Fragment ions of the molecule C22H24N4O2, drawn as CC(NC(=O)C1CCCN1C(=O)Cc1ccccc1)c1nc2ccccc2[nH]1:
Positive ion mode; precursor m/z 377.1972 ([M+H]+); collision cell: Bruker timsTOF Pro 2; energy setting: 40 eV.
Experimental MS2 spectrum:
mz <- c(70.0654, 91.0544, 92.0518, 145.0765, 162.1030, 188.1075, 215.1183, 259.1562)
intensity <- c(0.95, 0.09, 0.04, 1.00, 0.09, 0.11, 0.11, 0.03)
